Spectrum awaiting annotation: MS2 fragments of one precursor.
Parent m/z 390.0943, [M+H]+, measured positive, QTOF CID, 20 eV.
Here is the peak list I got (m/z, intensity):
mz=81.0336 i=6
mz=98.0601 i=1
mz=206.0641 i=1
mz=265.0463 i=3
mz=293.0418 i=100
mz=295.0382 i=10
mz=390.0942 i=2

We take [M+H]+, so the intact neutral weighs 390.0943 - 1.0073 = 389.0870 Da.
Taking C18H19N3O3S2 from the 157 candidates at 10 ppm (+0.6 ppm error, RDBE 11).
Fragment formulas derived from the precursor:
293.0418 C13H13N2O2S2+, loss of C5H7NO
81.0336 C5H5O+, loss of C13H15N3O2S2
Suggested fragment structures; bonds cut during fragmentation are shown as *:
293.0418 *C(=O)C(C)Sc1nc2sc3c(c2c(=O)[nH]1)CCCC3
81.0336 *Cc1ccco1
The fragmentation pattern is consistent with c1(=O)[nH]c(SC(C)C(=O)NCc2ccco2)nc2sc3c(c12)CCCC3, formula C18H19N3O3S2.
